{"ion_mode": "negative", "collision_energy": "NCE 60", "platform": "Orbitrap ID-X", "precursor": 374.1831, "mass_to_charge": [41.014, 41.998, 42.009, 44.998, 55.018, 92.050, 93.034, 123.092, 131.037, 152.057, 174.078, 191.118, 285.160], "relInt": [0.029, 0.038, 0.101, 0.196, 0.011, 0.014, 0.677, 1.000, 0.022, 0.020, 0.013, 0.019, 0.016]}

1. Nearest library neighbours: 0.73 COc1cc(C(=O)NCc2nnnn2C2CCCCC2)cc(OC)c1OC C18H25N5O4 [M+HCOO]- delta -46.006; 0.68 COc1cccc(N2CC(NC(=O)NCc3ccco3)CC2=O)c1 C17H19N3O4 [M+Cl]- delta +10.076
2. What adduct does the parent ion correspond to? [M+HCOO]-
3. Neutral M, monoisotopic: 329.1852
4. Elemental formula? C17H23N5O2
5. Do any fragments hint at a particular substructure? 41.998 = cyanate
6. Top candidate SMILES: CC(Oc1ccccc1)C(=O)NCc1nnnn1C1CCCCC1
